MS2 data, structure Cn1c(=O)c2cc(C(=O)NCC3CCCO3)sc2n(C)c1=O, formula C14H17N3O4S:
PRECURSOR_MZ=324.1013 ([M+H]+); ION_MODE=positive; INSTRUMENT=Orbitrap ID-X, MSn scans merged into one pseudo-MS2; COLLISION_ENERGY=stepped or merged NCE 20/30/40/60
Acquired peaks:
major (over 30%):
66.034 [C4H4N+],110.006,138.001,165.996 [C7H4NO2S+],223.017 [C9H7N2O3S+]
moderate (5 to 30%):
184.006,197.038 [C8H9N2O2S+],324.102 [C14H18N3O4S+]
minor (up to 5%):
112.021
